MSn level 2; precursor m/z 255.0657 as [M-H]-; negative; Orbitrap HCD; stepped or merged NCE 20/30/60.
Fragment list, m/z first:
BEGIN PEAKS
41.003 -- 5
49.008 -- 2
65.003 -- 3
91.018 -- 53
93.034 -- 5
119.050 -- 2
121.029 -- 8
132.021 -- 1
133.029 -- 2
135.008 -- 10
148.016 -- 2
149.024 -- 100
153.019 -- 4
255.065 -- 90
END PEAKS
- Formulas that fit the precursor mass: C10H13ClN4O2 (+1.1 ppm), C15H12O4 (-2.3 ppm), C10H21ClOS2 (+2.9 ppm), C9H21O2PS2 (+3.6 ppm); 15 CHNOPSFCl formulas within 5 ppm
- Molecular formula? C15H12O4
- Assigned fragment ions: 149.024 C8H5O3-; 135.008 C7H3O3-; 121.029 C7H5O2-; 93.034 C6H5O-; 91.018 C6H3O-; 41.003 C2HO-
- Chemical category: Phenylpropanoids and polyketides > Isoflavonoids > Isoflavans
- Pathway, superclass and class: Shikimates and Phenylpropanoids / Isoflavonoids / Isoflavanones
- Can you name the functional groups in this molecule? ketone; phenol; benzene ring
- Which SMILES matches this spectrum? O=C1c2ccc(O)cc2OCC1c1ccc(O)cc1
- Identify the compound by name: dihydrodaidzein
